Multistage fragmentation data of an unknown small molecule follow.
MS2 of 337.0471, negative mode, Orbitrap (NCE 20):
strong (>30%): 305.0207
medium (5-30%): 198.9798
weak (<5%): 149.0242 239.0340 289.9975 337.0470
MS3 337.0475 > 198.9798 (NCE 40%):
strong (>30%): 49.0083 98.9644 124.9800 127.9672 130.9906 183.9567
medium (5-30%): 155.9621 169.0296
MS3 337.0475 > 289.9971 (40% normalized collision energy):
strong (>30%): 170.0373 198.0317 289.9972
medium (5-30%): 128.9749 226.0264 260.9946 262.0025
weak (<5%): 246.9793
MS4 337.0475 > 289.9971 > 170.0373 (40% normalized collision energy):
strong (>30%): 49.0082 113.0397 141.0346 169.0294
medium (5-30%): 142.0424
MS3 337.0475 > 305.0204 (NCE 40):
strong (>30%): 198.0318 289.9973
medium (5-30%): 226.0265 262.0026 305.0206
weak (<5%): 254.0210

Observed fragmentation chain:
C16H14ClO6- -(C8H10O2)-> C8H4ClO4-
C16H14ClO6- -(C2H7O)-> C14H7ClO5-
C16H14ClO6- -(CH4O)-> C15H10ClO5-
1. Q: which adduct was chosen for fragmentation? [M-H]-
2. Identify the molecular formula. C16H15ClO6
3. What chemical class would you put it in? Benzene and substituted derivatives / Benzophenones
4. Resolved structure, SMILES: COc1cc(O)c(C(=O)c2c(C)cc(O)cc2OC)c(O)c1Cl
5. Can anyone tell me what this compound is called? Griseophenone B
